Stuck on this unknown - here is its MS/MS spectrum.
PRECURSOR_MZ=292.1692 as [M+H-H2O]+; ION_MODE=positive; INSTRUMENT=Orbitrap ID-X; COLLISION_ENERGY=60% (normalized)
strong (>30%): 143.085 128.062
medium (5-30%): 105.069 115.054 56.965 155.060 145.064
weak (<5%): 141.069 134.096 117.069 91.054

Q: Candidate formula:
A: C20H23NO2
Q: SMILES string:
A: Cc1cccc(CC(=O)NCC2(O)CCc3ccccc3C2)c1
